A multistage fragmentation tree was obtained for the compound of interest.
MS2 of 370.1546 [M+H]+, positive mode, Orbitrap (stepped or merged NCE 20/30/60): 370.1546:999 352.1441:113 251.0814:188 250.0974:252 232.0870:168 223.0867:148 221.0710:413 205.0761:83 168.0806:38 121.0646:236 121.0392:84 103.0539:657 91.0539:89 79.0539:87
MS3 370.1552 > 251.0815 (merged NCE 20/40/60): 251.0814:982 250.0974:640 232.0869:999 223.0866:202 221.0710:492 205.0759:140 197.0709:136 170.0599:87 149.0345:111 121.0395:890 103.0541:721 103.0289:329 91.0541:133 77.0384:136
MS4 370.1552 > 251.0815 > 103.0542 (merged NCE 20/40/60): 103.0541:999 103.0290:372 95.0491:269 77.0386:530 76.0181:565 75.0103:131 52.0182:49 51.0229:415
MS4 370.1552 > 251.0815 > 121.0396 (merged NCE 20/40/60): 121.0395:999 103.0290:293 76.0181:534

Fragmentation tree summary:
C23H20N3O2+ -(C8H9N)-> C15H11N2O2+ -(C7H4N2O2)-> C8H7+
C23H20N3O2+ -(C8H9N)-> C15H11N2O2+ -(C9H6O)-> C6H5N2O+
FORMULA	C23H19N3O2
SMILES	c1ccc(C2COC(c3cccc(C4=NC(c5ccccc5)CO4)n3)=N2)cc1
